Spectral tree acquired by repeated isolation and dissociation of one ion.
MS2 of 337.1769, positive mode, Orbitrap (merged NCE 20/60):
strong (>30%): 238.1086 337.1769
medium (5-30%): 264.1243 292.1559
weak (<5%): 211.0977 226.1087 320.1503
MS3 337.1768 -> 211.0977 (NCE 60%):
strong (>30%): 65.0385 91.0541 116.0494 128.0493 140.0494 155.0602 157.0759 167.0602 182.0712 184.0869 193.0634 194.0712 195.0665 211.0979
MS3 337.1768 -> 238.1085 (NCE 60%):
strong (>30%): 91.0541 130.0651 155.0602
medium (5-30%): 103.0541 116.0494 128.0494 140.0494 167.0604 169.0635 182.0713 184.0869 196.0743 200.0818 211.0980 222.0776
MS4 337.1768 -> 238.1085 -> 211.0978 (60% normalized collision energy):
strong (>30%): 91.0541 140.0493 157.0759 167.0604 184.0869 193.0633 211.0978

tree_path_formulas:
C18H21N6O+ -(C6H10N2O)-> C12H11N4+
C18H21N6O+ -(C5H9NO)-> C13H12N5+ -(CHN)-> C12H11N4+
State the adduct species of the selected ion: [M+H]+. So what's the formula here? C18H20N6O. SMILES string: Cc1ccccc1-n1ncc2c(N3CCC(C(N)=O)CC3)ncnc21.
